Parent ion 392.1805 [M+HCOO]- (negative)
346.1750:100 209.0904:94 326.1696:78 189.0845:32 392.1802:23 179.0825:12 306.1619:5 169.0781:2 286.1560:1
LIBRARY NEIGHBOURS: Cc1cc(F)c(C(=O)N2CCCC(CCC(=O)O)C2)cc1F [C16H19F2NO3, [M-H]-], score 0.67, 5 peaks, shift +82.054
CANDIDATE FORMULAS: C16H24F3N3O2 (+0.7 ppm), C12H26N7O3P (-3.4 ppm), C15H29ClF3NO2 (-4.6 ppm), C11H25N9O2S (-8.3 ppm); 35 CHNOPSFCl formulas within 10 ppm
FORMULA: C16H24F3N3O2
NEUTRAL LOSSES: CH2O2 (formic acid from the adduct) to 346.1750
SMILES: O=C1CC2(NC(=O)NC(C3CCCC3)C(F)(F)F)CCCCC2N1
INSTRUMENT: Bruker timsTOF Pro 2
COLLISION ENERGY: 20 eV
CCS: 186.4
